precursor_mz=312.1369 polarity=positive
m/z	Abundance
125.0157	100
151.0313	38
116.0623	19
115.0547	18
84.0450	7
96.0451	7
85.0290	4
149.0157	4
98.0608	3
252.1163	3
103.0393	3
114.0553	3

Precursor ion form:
[M+H]+
Possible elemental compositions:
C16H22ClNO3 (+2.6 ppm), C14H24ClF2NS (+3.3 ppm), C12H20F3N3OS (+5.5 ppm), C19H18FNO2 (-8.1 ppm); 34 CHNOPSFCl formulas within 10 ppm
Formula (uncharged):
C16H22ClNO3
Top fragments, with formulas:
151.0313 C9H8Cl+, 125.0157 C7H6Cl+, 116.0623 C9H8+
Q: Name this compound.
4-[2-(4-chlorophenyl)azepan-1-yl]-3-hydroxybutanoic acid
Translate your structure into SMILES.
O=C(O)CC(O)CN1CCCCCC1c1ccc(Cl)cc1
MS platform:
Bruker timsTOF Pro 2
CE:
40 eV
CCS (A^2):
172.2
